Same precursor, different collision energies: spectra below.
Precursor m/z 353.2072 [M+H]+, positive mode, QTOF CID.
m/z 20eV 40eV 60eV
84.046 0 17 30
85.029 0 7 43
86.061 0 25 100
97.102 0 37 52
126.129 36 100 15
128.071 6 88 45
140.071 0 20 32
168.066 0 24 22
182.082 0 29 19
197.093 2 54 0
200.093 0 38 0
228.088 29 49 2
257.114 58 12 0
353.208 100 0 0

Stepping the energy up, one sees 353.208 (C18H29N2O5+) lose its lead to 86.061 (C4H8NO+).
Q: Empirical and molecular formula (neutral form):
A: C18H28N2O5
Q: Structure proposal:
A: CC1CCC(N2CC(C(=O)N3CCOC(CC(=O)O)C3)CC2=O)CC1
